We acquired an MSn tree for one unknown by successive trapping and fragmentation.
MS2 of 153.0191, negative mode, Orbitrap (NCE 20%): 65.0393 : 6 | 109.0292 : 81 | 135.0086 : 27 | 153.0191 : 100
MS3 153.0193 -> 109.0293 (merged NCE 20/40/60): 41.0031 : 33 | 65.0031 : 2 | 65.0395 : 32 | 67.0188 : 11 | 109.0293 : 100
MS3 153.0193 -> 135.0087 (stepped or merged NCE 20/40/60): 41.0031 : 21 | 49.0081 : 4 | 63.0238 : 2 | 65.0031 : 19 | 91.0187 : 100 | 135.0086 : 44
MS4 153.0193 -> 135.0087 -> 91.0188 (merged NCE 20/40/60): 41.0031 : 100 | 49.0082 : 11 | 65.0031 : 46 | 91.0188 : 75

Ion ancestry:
C7H5O4- -(CO2)-> C6H5O2-
C7H5O4- -(H2O)-> C7H3O3- -(CO2)-> C6H3O-
Adduct	[M-H]-
Formula	C7H6O4
Class	Benzenoids > Benzene and substituted derivatives > Benzoic acids and derivatives
Np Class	Shikimates and Phenylpropanoids; Phenolic acids (C6-C1)
Smiles	O=C(O)c1c(O)cccc1O
Name	2,6-DIHYDROXYBENZOIC ACID
